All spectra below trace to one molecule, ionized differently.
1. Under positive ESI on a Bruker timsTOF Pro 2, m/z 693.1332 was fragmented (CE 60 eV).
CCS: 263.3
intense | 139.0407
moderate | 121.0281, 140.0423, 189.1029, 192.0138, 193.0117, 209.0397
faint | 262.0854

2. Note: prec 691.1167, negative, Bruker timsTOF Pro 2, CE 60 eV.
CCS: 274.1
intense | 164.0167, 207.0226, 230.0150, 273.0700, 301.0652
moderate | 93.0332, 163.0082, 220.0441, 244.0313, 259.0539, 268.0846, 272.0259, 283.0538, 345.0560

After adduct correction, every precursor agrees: 346.0630 from 693.1332 as [2M+H]+, 346.0620 from 691.1167 as [2M-H]-.
Which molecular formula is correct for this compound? C16H14N2O5S
What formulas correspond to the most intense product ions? from the [2M-H]- precursor, 301.0652 C15H13N2O3S-; 273.0700 C14H13N2O2S-; 164.0167 C8H6NOS-; 93.0332 C6H5O-
2D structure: Cc1oc(CNC(=O)c2ccc3c(c2)NC(=O)CS3)cc1C(=O)O
